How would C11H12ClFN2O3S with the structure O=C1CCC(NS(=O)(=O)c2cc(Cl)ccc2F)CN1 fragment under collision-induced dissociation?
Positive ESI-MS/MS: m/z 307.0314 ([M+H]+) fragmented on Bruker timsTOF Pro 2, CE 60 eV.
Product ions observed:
70.066 | 3
74.015 | 4
78.034 | 3
85.040 | 3
94.020 | 5
97.076 | 3
108.985 | 27
116.990 | 8
128.991 | 100
148.058 | 2
156.998 | 9
CCS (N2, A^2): 167.6
